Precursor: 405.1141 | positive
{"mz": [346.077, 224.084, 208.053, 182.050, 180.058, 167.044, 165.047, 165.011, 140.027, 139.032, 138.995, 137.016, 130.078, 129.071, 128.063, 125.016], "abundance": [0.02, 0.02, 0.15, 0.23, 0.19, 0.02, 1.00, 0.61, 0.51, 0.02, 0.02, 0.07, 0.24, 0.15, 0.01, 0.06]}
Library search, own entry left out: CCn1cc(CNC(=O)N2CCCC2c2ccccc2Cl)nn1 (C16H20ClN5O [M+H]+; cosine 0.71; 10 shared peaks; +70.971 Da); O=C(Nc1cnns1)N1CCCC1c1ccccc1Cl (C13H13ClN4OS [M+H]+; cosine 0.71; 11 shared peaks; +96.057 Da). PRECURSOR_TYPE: [M+H]+. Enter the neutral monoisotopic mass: 404.1058. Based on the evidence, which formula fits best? C21H22Cl2N2O2. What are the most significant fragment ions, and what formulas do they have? 180.058 C10H11ClN+, 165.047 C10H10Cl+, 165.011 C9H6ClO+, 140.027 C7H7ClN+, 130.078 C10H10+. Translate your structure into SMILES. c1(C(CC(=O)N2CCCC2c2ccc(Cl)cc2)NC(C)=O)ccc(Cl)cc1. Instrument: Bruker timsTOF Pro 2. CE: 40 eV. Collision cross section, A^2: 197.3.
